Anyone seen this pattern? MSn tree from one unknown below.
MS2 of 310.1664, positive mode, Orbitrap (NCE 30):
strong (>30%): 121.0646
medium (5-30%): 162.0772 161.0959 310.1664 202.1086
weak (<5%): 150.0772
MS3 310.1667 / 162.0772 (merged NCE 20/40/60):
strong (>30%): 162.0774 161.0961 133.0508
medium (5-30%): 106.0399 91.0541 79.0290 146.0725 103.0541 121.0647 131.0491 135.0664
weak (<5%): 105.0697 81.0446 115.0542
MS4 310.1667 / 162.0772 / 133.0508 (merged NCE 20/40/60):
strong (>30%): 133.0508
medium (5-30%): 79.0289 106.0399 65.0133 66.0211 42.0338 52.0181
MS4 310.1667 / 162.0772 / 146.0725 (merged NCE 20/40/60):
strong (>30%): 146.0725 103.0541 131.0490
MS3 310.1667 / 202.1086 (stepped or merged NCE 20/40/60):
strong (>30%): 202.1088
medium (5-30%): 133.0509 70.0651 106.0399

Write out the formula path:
C17H20N5O+, minus C10H12O gives C7H8N5+, minus CH3N gives C6H5N4+
C17H20N5O+, minus C7H8O gives C10H12N5+
{"adduct": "[M+H-H2O]+", "formula": "C17H21N5O2", "smiles": "COc1ccc(CC(C)(O)CNc2ncnc3c2ncn3C)cc1"}
